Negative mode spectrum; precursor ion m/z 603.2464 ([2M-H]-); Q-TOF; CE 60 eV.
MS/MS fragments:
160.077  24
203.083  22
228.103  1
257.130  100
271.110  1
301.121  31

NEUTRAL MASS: 302.1267
PRECURSOR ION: C32H35N4O8-
FRAGMENTS: 301.121 C16H17N2O4-, 257.130 C15H17N2O2-, 203.083 C11H11N2O2-, 160.077 C10H10NO-
FORMULA: C16H18N2O4
RDBE: 9
GROUPS: carboxylic acid, amide, lactam, benzene ring, pyrrolidine
SMILES: O=C(O)C1CCN(C(=O)c2cccc(N3CCCC3=O)c2)C1
